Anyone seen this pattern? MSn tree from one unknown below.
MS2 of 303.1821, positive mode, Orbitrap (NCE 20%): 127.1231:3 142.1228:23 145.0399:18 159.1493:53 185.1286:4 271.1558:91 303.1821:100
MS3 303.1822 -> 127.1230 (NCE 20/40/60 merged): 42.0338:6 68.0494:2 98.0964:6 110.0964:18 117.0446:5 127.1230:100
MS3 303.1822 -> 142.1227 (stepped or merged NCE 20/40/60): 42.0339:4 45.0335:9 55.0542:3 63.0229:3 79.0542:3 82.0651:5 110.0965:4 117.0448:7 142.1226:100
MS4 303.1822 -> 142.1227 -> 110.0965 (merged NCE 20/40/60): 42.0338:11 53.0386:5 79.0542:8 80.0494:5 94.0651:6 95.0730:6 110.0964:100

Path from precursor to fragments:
C16H23N4O2+ -(C9H8N2O2)-> C7H15N2+
C16H23N4O2+ -(C8H7N3O)-> C8H16NO+ -(CH4O)-> C7H12N+
What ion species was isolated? [M+H]+
Which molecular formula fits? C16H22N4O2
Output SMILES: COCC1(CNC(=O)c2c[nH]c3ncccc23)CCNCC1
